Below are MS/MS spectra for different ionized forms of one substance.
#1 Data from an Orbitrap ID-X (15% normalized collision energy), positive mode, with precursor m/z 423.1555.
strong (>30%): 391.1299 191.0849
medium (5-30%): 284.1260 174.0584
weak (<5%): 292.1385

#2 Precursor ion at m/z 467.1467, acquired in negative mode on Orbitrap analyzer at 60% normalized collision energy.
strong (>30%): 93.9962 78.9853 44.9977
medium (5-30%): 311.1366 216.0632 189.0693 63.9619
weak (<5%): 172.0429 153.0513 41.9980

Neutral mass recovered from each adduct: 422.1482 from 423.1555 as [M+H]+; 422.1485 from 467.1467 as [M+HCOO]-.
FORMULA	C18H25F3N2O4S
FRAGMENTS	from the [M+HCOO]- precursor, 93.9962 CH4NO2S-, 78.9853 CH3O2S-, 63.9619 O2S-, 41.9980 CNO-
SMILES	COC1(CNC(=O)CCc2ccc(C(F)(F)F)cc2)CCN(S(C)(=O)=O)CC1
